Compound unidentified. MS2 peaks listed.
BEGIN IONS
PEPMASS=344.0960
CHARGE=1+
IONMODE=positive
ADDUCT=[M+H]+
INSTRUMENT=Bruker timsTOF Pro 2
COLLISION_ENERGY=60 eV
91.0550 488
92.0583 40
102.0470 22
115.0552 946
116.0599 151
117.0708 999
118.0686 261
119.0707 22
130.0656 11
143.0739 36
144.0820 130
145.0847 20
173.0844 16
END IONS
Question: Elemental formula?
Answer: C18H17NO4S
Question: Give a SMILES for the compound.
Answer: COc1cccc(S(=O)(=O)Cc2coc(-c3ccc(C)cc3)n2)c1
